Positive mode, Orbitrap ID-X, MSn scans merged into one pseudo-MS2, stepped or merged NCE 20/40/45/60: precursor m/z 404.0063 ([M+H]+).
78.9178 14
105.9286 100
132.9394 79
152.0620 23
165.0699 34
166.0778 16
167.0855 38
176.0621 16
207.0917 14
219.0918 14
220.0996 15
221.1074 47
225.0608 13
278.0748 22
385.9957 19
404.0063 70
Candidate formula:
C17H14BrN3O2S
Fragment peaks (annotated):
167.0855 C13H11+, 165.0699 C13H9+, 152.0620 C12H8+
Compound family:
Organoheterocyclic compounds > Azoles > Triazoles
Name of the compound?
Lesinurad
Structure, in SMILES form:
O=C(O)CSc1nnc(Br)n1-c1ccc(C2CC2)c2ccccc12
